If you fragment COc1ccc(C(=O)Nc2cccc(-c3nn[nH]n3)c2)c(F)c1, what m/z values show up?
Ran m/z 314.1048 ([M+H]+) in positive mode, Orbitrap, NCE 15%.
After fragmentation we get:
major [>30%]: 153.035,286.099
moderate [5-30%]: 127.055,160.051,314.105
